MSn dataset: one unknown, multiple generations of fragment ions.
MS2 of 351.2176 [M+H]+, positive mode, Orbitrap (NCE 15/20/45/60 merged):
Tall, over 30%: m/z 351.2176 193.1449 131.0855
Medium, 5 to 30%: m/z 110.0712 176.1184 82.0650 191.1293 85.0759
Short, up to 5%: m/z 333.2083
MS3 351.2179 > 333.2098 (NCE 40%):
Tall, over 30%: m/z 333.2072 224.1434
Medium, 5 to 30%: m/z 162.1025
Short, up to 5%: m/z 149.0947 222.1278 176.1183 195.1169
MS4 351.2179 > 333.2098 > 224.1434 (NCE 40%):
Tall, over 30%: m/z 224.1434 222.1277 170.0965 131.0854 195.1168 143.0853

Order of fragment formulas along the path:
C21H27N4O+ -(H2O)-> C21H25N4+ -(C5H7N3)-> C16H18N+
{"formula": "C21H26N4O", "smiles": "O=C(Cc1ccc2c(c1)CCC2)N1CCC(c2nnc3n2CCC3)CC1"}
